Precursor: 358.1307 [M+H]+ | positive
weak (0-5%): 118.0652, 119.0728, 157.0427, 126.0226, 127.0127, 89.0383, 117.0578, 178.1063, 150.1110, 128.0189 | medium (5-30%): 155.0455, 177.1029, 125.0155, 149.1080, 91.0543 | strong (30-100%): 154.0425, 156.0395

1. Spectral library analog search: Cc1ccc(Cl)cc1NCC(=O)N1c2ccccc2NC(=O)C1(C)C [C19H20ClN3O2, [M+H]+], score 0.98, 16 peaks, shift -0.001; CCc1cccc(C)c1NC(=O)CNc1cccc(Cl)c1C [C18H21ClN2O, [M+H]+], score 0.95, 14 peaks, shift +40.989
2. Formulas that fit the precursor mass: C14H20ClF4N3O (+0.9 ppm), C19H20ClN3O2 (-2.7 ppm), C12H25ClFN5S2 (+2.9 ppm), C20H23NOS2 (+3.7 ppm); 72 CHNOPSFCl formulas within 10 ppm
3. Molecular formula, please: C19H20ClN3O2
4. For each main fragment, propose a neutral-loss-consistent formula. 177.1029 C10H13N2O+; 154.0425 C8H9ClN+; 149.1080 C9H13N2+; 125.0155 C7H6Cl+; 119.0728 C8H9N+; 118.0652 C8H8N+; 91.0543 C7H7+
5. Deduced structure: Cc1cc(Cl)ccc1NCC(=O)N1c2ccccc2NC(=O)C1(C)C
6. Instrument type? Bruker timsTOF Pro 2
7. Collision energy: stepped 20/40/60 eV
8. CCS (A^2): 187.2
